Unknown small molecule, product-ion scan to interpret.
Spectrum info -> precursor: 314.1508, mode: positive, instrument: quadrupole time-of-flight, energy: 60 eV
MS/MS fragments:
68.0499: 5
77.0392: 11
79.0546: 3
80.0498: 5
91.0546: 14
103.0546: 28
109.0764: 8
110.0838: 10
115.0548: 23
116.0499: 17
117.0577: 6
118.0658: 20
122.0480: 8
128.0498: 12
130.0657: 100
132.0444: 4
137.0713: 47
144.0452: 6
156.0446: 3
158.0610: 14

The [M+H]+ assignment implies a neutral mass of 314.1508 - 1.0073 = 313.1435 Da.
The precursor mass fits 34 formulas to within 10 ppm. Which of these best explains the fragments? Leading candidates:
C10H19N9OS +0.6 ppm, 99%
C17H19N3O3 +2.8 ppm, 100%
C11H20N7O2P +6.1 ppm, 99%
C10H16FN9O2 +7.7 ppm, 99%
C12H17F2N7O -8.8 ppm, 100%
Parsimony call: C17H19N3O3 (+2.8 ppm, RDBE 10) beats C12H17F2N7O, which covers the fragments equally but needs more heteroatom kinds.
Fragment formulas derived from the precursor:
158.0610 C10H8NO+, loss of C7H12N2O2
137.0713 C7H9N2O+, loss of C10H11NO2
130.0657 C9H8N+, loss of C8H12N2O3
118.0658 C8H8N+, loss of C9H12N2O3
116.0499 C8H6N+, loss of C9H14N2O3
115.0548 C9H7+, loss of C8H13N3O3
103.0546 C8H7+, loss of C9H13N3O3
With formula C17H19N3O3, the structure that explains the spectrum is Cc1nn(C)c(C)c1C(=O)N1CC(CC(=O)O)c2ccccc21.
